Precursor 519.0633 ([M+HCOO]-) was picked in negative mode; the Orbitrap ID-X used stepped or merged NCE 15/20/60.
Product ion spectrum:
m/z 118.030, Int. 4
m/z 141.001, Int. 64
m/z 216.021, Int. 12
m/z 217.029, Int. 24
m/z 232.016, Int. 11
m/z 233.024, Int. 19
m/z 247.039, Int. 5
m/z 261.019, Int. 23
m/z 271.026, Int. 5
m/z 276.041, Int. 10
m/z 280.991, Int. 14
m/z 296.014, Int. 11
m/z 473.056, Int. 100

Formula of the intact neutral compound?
C22H19ClN2O6S
Suggested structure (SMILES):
c1ccccc1S(=O)(=O)N(CC(=O)Nc1ccc2c(c1)OCO2)c1cc(Cl)ccc1OC
